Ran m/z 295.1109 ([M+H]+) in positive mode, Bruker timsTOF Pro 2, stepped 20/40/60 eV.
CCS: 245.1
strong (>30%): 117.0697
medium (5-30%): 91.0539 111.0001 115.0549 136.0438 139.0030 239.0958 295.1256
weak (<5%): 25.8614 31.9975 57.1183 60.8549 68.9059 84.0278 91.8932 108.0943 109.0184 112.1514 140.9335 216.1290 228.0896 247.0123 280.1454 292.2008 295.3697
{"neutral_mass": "294.1038", "formula": "C14H18N2O3S", "precursor_ion": "C14H19N2O3S+", "fragments": "136.0438 C4H10NO2S+; 117.0697 C9H9+; 115.0549 C9H7+; 91.0539 C7H7+", "diagnostic_ions": "91.0539 = benzyl/tropylium", "groups": "sulfone; urea; benzene ring", "smiles": "N(C(=O)NC1CCS(=O)(=O)C1)C1CCc2ccccc21"}
